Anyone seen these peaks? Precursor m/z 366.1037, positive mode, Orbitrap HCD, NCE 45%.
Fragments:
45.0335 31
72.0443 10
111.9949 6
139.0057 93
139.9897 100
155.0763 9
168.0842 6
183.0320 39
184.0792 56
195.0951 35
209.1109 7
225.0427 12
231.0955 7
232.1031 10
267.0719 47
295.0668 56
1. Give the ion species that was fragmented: [M+H]+
2. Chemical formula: C17H20ClN3O2S
3. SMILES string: CC(C)(C)c1csc(C2CN(C(=O)c3ccncc3Cl)CCO2)n1
